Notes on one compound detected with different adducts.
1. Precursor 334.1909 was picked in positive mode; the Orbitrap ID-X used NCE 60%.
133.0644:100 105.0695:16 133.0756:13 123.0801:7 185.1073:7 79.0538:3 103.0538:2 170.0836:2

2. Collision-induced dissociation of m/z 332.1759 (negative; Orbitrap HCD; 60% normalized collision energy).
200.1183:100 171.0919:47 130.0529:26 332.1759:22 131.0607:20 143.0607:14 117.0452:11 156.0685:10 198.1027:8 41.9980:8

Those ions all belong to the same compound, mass 333.1836 from 334.1909 as [M+H]+, 333.1832 from 332.1759 as [M-H]-.
1. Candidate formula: C21H23N3O
2. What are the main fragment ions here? from the [M+H]+ precursor, 185.1073 C12H13N2+, 133.0756 C8H9N2+, 133.0644 C9H9O+, 105.0695 C8H9+
3. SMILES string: c1(C)cc(C(=O)N2CCCC(c3nc4ccccc4[nH]3)C2)ccc1C
